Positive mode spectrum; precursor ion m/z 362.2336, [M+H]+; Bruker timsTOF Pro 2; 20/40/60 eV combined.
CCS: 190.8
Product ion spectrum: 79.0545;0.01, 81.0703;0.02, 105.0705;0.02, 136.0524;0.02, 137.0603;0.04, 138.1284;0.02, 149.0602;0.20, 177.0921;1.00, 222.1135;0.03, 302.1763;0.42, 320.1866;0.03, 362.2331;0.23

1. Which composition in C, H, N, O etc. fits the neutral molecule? C21H31NO4
2. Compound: 2-(2,3-dihydro-1,4-benzodioxin-6-yl)-2-methyl-N-[4-(propan-2-yloxy)cyclohexyl]propanamide
3. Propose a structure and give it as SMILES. CC(C)OC1CCC(NC(=O)C(C)(C)c2ccc3c(c2)OCCO3)CC1
